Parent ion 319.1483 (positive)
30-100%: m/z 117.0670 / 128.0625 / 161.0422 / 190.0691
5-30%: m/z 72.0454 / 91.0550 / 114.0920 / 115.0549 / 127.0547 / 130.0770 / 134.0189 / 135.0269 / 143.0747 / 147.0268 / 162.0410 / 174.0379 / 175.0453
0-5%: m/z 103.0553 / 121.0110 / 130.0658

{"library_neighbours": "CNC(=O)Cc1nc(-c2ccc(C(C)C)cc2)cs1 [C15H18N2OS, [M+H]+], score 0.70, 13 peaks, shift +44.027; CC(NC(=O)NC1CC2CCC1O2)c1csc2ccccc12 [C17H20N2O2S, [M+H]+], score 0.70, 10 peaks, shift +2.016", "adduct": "[M+H]+", "neutral_mass": "318.1402", "candidate_formulas": "C14H23FN2O3S (-1.0 ppm), C17H22N2O2S (+2.6 ppm), C9H18F4N6O2 (-5.4 ppm), C17H19FN2O3 (+9.6 ppm); 46 CHNOPSFCl formulas within 10 ppm", "formula": "C17H22N2O2S", "fragments": "190.0691 C11H12NS+; 175.0453 C10H9NS+; 174.0379 C10H8NS+; 114.0920 C6H12NO+; 72.0454 C3H6NO+", "groups": "amide, benzene ring, thiazole", "name": "4-(5-ethyl-2-oxo-4-phenyl-2,3-dihydro-1,3-thiazol-3-yl)-N,N-dimethylbutanamide", "smiles": "CCc1sc(=O)n(CCCC(=O)N(C)C)c1-c1ccccc1", "instrument": "Bruker timsTOF Pro 2", "collision_energy": "60 eV", "ccs": "174.9"}
